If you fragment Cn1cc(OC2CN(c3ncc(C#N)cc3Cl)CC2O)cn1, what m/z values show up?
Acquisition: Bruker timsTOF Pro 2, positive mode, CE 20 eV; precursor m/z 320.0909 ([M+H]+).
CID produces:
[99.056]=89[C4H7N2O+]  [149.072]=74  [166.018]=67[C7H5ClN3+]  [178.017]=78[C8H5ClN3+]  [194.048]=67[C9H9ClN3+]  [196.028]=38[C8H7ClN3O+]  [204.033]=389[C10H7ClN3+]  [222.044]=291[C10H9ClN3O+]  [276.066]=21[C12H11ClN5O+]  [302.081]=21[C14H13ClN5O+]  [320.092]=1000[C14H15ClN5O2+]
